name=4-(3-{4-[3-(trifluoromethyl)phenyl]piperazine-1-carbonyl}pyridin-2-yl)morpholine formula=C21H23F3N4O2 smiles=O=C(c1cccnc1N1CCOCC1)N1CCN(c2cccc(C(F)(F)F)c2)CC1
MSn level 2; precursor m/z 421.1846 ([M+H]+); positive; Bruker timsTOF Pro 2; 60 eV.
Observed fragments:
m/z | intensidade | atribuição
----- | ----- | -----
78.0339 | 0.05 | C5H4N+
91.0544 | 0.05 | 
92.0497 | 0.23 | C6H6N+
116.0498 | 0.06 | C8H6N+
117.0573 | 0.06 | 
118.0647 | 0.05 | C8H8N+
119.0603 | 0.06 | C7H7N2+
133.0763 | 0.35 | C8H9N2+
135.0554 | 0.05 | C7H7N2O+
145.0763 | 0.32 | C9H9N2+
147.0555 | 0.06 | C8H7N2O+
161.0713 | 1.00 | C9H9N2O+
